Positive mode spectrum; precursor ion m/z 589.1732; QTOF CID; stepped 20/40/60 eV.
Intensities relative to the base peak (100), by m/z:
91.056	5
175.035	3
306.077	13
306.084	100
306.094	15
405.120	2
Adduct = [2M+Na]+
Neutral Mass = 283.0932
Formula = C13H12F3N3O
Rdbe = 8
Smiles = O=C(NCC(F)(F)F)c1ccc(Cn2cccn2)cc1
